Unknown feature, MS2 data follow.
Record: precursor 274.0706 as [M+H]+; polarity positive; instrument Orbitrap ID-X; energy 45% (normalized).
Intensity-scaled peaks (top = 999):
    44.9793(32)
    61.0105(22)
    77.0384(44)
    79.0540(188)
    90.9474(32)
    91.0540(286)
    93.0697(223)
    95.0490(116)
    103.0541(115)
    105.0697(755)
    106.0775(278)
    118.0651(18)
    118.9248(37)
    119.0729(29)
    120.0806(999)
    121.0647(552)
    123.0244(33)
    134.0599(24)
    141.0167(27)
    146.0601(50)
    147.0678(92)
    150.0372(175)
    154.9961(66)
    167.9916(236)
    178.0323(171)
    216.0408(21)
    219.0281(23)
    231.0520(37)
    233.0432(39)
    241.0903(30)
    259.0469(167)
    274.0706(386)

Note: [M+H]+ assumed; M = 274.0706 - 1.0073 = 273.0633 Da.
formula_candidates=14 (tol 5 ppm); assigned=C15H12FNOS; error=+3.5 ppm; rdbe=10
MS2 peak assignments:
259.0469 C14H10FNOS+, loss of a methyl radical (CH3)
231.0520 C13H10FNS+, loss of C2H3O
167.9916 C7H3FNOS+, loss of C8H10
106.0775 C8H10+, loss of C7H3FNOS
105.0697 C8H9+, loss of C7H4FNOS
103.0541 C8H7+, loss of C7H6FNOS
93.0697 C7H9+, loss of C8H4FNOS
91.0540 C7H7+, loss of C8H6FNOS
77.0384 C6H5+, loss of C9H8FNOS; phenyl
Candidate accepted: Cc1ccc(C)c(-n2sc3cc(F)ccc3c2=O)c1, C15H12FNOS.
Based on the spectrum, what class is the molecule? Organoheterocyclic compounds > Benzothiazoles
